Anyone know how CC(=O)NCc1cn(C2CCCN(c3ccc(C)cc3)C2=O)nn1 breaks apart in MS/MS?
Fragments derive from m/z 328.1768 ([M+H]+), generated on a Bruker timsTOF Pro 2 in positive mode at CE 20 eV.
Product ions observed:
160.1128 999
258.1606 910
241.1340 771
205.1336 498
96.0448 466
328.1770 357
120.0812 245
229.1339 203
188.1087 188
259.1446 125
106.0658 96
231.1494 86
CCS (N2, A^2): 184.2
